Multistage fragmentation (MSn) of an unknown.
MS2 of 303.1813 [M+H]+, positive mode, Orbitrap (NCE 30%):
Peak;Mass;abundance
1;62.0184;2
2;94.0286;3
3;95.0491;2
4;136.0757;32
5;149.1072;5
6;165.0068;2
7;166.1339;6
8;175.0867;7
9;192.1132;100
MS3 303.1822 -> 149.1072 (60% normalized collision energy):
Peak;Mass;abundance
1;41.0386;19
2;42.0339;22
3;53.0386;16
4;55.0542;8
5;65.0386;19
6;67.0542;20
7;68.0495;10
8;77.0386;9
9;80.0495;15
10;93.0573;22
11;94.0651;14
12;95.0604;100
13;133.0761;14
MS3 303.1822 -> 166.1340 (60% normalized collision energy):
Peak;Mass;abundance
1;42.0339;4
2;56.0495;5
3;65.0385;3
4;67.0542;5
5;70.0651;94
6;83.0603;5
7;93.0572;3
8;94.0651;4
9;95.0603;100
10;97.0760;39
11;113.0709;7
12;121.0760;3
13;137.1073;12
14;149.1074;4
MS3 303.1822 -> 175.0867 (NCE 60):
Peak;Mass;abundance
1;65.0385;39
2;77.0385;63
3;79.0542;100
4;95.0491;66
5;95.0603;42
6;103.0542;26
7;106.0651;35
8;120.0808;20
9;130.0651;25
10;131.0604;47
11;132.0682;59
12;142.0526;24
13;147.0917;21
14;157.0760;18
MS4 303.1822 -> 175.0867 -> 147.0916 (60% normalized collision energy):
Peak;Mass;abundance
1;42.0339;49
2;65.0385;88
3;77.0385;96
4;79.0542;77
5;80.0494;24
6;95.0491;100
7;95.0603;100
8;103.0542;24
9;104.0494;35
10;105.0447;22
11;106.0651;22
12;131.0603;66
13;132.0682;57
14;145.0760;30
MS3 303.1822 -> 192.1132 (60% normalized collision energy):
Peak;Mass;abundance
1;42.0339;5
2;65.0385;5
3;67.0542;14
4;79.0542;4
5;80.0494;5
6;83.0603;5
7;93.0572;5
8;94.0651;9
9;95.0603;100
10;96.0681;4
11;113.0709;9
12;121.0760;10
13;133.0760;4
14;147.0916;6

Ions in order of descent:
C16H23N4O2+ -(C7H10N2O2)-> C9H13N2+
C16H23N4O2+ -(C7H7NO2)-> C9H16N3+
C16H23N4O2+ -(C6H12N2O)-> C10H11N2O+ -(CO)-> C9H11N2+
C16H23N4O2+ -(C6H9NO)-> C10H14N3O+
Q: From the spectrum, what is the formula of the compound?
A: C16H22N4O2
Q: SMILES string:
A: Cc1cc(C2CCCN(C(=O)NCCc3ccco3)C2)n[nH]1
